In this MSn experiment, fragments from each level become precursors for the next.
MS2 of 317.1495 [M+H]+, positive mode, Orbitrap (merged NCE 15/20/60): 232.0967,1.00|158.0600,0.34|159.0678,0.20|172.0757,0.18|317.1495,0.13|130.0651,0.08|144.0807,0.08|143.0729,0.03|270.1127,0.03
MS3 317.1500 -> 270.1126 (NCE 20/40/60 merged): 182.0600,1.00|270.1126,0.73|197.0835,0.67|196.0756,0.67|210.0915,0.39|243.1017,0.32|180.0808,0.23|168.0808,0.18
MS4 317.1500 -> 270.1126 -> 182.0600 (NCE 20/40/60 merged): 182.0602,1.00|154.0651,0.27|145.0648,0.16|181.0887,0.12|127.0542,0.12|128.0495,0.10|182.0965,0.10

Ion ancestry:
C17H21N2O4+ -(CH5NO)-> C16H16NO3+ -(C4H8O2)-> C12H8NO+
Q: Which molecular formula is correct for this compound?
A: C17H20N2O4
Q: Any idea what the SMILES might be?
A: C(=O)(COc1ccc(NC(=O)C(C)CN)c2ccccc12)OC
